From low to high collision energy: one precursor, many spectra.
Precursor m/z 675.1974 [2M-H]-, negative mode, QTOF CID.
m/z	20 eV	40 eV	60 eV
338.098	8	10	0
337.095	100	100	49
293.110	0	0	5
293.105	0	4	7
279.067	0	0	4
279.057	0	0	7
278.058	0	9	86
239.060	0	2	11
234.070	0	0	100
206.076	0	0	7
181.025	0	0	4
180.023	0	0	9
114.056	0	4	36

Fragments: 278.058 C14H13ClNO3-; 239.060 C11H12ClN2O2-; 234.070 C13H13ClNO-; 114.056 C5H8NO2-
Formula: C16H19ClN2O4
Smiles: CC(=O)NC(CC(=O)N1CCC(C(=O)O)C1)c1ccc(Cl)cc1
